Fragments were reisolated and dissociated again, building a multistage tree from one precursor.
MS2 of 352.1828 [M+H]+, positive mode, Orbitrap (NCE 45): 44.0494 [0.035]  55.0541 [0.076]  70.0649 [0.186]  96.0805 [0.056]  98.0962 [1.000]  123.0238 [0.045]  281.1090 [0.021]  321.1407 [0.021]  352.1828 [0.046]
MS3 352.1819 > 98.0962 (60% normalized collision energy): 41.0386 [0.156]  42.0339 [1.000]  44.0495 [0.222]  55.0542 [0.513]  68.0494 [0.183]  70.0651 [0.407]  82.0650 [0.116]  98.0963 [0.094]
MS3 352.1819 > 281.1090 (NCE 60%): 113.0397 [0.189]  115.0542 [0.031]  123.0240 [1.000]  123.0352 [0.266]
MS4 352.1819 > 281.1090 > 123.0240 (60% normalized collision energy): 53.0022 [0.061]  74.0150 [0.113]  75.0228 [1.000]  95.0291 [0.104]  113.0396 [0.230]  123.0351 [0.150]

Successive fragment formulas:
C21H23FN3O+ -(C15H11FN2O)-> C6H12N+
C21H23FN3O+ -(C4H9N)-> C17H14FN2O+ -(C10H10N2)-> C7H4FO+
{"formula": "C21H22FN3O", "class": "Indoles and derivatives / Indoles", "smiles": "CN1CCC(c2c[nH]c3ccc(NC(=O)c4ccc(F)cc4)cc23)CC1"}
